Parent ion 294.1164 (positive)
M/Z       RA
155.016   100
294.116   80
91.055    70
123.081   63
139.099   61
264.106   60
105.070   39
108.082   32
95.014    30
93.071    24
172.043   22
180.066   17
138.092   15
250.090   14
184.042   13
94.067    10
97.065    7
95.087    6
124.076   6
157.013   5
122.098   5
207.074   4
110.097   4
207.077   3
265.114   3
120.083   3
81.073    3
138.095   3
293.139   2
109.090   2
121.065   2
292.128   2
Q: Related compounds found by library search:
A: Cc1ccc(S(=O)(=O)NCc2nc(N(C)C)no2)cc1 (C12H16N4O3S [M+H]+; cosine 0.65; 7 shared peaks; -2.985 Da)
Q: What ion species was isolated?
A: [M+H-H2O]+
Q: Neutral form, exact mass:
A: 311.1191
Q: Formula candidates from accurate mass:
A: C15H21NO4S (+1.8 ppm), C7H17F4N5O4 (-6.4 ppm), C11H14F5N5 (+8.8 ppm); 35 CHNOPSFCl formulas within 10 ppm
Q: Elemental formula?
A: C15H21NO4S
Q: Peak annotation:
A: 264.106 C14H18NO2S+, 155.016 C7H7O2S+, 139.099 C8H13NO+, 123.081 C8H11O+, 108.082 C7H10N+, 105.070 C8H9+, 93.071 C7H9+, 91.055 C7H7+
Q: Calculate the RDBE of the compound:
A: 6
Q: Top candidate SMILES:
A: Cc1cccc(S(=O)(=O)NC2CC(O)C23CCOCC3)c1
Q: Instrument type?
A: Bruker timsTOF Pro 2
Q: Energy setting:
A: 20 eV
Q: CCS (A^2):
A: 161.6
